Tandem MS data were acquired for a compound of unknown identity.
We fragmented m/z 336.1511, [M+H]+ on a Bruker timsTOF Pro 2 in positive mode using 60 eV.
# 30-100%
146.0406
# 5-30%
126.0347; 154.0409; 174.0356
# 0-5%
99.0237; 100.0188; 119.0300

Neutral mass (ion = [M+H]+): 336.1511 - 1.0073 = 335.1438 Da.
44 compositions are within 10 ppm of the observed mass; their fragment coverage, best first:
C20H18FN3O +1.3 ppm, 100%
C17H19F2N3O2 -2.1 ppm, 100%
C18H23FNO2P -3.6 ppm, 100%
C19H23ClFNO -4.2 ppm, 100%
C12H17N9O3 -4.8 ppm, 100%
Coverage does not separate C20H18FN3O from C12H17N9O3; the formula is C20H18FN3O (+1.3 ppm, RDBE 13).
Main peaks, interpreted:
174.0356 C10H5FNO+, loss of C10H14N2
146.0406 C9H5FN+, loss of C11H14N2O
The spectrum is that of N-cyclopentyl-6-fluoro-N-(pyridin-2-yl)quinoline-8-carboxamide, C20H18FN3O, SMILES O=C(c1cc(F)cc2cccnc12)N(c1ccccn1)C1CCCC1.
Similar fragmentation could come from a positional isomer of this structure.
